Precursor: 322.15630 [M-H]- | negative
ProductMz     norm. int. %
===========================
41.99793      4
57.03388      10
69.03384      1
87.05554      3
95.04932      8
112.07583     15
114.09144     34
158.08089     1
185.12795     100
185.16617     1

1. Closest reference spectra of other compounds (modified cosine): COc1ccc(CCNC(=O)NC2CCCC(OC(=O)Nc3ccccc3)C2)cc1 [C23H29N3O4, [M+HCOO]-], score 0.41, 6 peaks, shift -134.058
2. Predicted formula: C16H22FN3O3
3. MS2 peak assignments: 185.12795 C9H17N2O2-; 114.09144 C6H12NO-; 112.07583 C6H10NO-; 95.04932 C6H7O-; 57.03388 C3H5O-
4. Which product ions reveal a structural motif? 41.99793 = cyanate
5. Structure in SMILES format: CCNC(=O)NC1CCCC(OC(=O)Nc2ccc(F)cc2)C1
6. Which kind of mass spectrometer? Orbitrap ID-X
7. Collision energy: stepped or merged NCE 15/20/60
